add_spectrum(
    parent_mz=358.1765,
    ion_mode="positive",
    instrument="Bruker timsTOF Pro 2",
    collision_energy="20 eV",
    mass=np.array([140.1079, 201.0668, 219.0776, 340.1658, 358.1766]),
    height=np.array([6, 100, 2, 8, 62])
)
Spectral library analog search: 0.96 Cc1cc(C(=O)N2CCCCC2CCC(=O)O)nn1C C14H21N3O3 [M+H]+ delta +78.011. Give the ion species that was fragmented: [M+H]+. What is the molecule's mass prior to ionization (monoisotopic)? 357.1689. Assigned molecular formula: C19H23N3O4. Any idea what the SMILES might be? COc1ccc(-n2ccc(C(=O)N3CCCCC3CCC(=O)O)n2)cc1.
